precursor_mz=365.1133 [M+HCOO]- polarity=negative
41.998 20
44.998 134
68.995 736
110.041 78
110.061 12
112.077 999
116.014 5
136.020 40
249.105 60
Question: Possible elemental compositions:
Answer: C15H20F3O2P (-0.6 ppm), C14H16F4N2O2 (+1.0 ppm), C9H17ClF4N6 (+3.6 ppm); 30 CHNOPSFCl formulas within 5 ppm
Question: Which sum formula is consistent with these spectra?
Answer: C14H16F4N2O2
Question: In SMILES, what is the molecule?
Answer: O=C(Nc1cccc(F)c1)N1CCC(C(O)C(F)(F)F)CC1
Question: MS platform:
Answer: Orbitrap ID-X
Question: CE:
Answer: 60% (normalized)
